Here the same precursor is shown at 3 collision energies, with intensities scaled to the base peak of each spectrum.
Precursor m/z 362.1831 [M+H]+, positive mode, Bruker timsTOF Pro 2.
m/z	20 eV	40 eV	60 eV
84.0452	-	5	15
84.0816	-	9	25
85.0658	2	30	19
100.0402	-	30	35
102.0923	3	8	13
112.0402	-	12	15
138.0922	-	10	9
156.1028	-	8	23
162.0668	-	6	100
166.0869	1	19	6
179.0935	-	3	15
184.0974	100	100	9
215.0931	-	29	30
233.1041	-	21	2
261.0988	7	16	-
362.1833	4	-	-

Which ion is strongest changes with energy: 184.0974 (C9H14NO3+) at the low end, 162.0668 (C8H8N3O+) at the high end.
Can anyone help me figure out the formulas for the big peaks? 261.0988 C12H13N4O3+; 233.1041 C11H13N4O2+; 215.0931 C11H11N4O+; 184.0974 C9H14NO3+; 179.0935 C8H11N4O+; 166.0869 C9H12NO2+; 162.0668 C8H8N3O+; 156.1028 C8H14NO2+. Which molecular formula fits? C17H23N5O4. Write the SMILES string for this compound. Cn1c(=O)n(C)c2nc(NC(=O)CCC(=O)N3CCCC3CO)ccc21.
